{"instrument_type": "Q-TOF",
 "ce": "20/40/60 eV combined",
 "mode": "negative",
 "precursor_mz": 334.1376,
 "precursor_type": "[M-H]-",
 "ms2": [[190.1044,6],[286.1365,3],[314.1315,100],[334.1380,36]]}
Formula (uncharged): C17H19F2N3O2. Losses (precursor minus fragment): FH (hydrogen fluoride) to 314.1315. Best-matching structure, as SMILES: Cn1nc(C(=O)NCC2(c3c(F)cccc3F)CCCC2)cc1O. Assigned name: N-{[1-(2,6-difluorophenyl)cyclopentyl]methyl}-5-hydroxy-1-methyl-1H-pyrazole-3-carboxamide.
